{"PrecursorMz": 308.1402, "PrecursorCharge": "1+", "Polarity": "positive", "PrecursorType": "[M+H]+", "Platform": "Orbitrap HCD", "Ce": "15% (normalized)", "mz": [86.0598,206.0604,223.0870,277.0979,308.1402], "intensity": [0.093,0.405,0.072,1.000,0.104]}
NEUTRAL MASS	307.1321
PRECURSOR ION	C18H18N3O2+
FRAGMENTS	277.0979 C17H13N2O2+; 206.0604 C14H8NO+; 86.0598 C4H8NO+
NEUTRAL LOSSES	CH5N (methylamine) to 277.0979
FORMULA	C18H17N3O2
RDBE	12
GROUPS	amide; nitrile; benzene ring
SMILES	CNC(=O)CCNC(=O)c1ccccc1-c1ccccc1C#N
